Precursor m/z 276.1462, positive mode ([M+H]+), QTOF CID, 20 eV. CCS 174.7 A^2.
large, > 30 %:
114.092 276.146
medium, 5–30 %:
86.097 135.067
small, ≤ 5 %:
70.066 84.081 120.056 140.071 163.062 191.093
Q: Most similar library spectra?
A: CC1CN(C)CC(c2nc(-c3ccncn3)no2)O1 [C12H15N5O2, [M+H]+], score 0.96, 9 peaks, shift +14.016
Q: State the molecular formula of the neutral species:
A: C13H17N5O2
Q: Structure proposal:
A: Cc1cncnc1-c1noc(C2CN(C)CC(C)O2)n1
